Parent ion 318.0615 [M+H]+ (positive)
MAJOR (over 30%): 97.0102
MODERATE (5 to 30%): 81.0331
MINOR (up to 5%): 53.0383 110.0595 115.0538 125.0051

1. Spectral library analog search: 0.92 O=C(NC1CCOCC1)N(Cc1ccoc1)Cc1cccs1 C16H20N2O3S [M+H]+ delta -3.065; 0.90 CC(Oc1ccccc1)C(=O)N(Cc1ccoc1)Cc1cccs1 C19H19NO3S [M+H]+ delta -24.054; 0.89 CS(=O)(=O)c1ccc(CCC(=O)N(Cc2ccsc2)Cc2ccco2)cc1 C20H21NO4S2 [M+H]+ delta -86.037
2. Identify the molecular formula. C16H15NO2S2
3. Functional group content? amide; furan; thiophene
4. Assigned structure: O=C(Cc1cccs1)N(Cc1ccoc1)Cc1cccs1
5. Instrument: Orbitrap ID-X
6. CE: NCE 60
